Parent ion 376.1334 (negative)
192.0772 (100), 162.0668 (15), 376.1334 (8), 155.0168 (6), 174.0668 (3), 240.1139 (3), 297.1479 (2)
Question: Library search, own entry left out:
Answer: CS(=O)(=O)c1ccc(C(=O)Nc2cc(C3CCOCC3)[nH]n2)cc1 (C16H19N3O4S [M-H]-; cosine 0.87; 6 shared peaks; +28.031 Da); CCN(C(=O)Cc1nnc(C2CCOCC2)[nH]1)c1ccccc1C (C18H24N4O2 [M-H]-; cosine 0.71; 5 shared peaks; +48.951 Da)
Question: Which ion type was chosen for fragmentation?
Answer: [M-H]-
Question: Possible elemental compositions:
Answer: C18H23N3O4S (-0.7 ppm), C12H22F3N3O7 (-0.8 ppm), C13H26F3N3O2S2 (-3.1 ppm), C21H22F3NS (-4.8 ppm); 52 CHNOPSFCl formulas within 5 ppm
Question: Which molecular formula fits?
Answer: C18H23N3O4S
Question: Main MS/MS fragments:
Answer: 192.0772 C9H10N3O2-; 174.0668 C9H8N3O-; 162.0668 C8H8N3O-; 155.0168 C7H7O2S-
Question: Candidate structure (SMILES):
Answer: CCc1ccc(S(C)(=O)=O)cc1C(=O)Nc1cc(C2CCOCC2)[nH]n1
Question: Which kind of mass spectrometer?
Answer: Orbitrap ID-X
Question: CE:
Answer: 45% (normalized)
